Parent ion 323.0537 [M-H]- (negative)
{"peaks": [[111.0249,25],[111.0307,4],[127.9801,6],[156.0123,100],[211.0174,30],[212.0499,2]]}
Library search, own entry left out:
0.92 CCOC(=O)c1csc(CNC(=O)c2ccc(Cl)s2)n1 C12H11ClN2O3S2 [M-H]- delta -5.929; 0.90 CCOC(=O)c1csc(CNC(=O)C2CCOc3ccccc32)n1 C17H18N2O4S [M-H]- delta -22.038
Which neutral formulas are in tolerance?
C22H12OS (+0.3 ppm), C14H16N2O3S2 (+2.3 ppm), C11H12ClF3N4O2 (+2.7 ppm), C15H17O4PS (+7.6 ppm), C14H9ClN8 (-8.9 ppm); 94 CHNOPSFCl formulas within 10 ppm
Assigned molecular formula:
C14H16N2O3S2
Q: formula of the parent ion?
C14H15N2O3S2-
Assigned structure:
CCOC(=O)c1csc(CNC(=O)c2sccc2CC)n1
Instrument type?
Bruker timsTOF Pro 2
Which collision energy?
stepped 20/40/60 eV
CCS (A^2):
181.2
